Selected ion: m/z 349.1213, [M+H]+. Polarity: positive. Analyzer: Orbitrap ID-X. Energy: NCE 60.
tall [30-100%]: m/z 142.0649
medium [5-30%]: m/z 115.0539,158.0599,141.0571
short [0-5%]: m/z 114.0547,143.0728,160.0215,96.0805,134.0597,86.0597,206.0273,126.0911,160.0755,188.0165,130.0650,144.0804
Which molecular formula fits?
C17H20N2O4S
Annotate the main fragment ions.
142.0649 C10H8N+; 114.0547 C5H8NO2+
Functional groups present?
carboxylic acid, sulfonamide, benzene ring, pyridine, pyrrolidine
Structural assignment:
CCC1C(C(=O)O)CCN1S(=O)(=O)c1c(C)ccc2cccnc12
